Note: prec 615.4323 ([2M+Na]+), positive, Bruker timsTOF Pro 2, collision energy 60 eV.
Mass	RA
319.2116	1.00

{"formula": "C15H28N4O2", "fragments": "319.2116 C15H28N4NaO2+"}
